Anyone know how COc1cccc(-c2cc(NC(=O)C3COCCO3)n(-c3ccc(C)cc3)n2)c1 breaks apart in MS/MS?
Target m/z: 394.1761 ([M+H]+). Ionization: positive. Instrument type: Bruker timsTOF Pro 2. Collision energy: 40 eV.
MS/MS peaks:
MZ | Rel. Int. | annotation
132.0705 | 36 | 
147.0927 | 72 | C9H11N2+
171.0930 | 28 | 
239.1192 | 60 | 
263.1132 | 51 | 
265.1232 | 50 | 
280.1456 | 999 | C17H18N3O+
291.1004 | 36 | 
304.1465 | 78 | C19H18N3O+
306.1253 | 736 | C18H16N3O2+
366.1830 | 287 | C21H24N3O3+
394.1781 | 311 | C22H24N3O4+
Ion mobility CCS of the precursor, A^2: 202.0
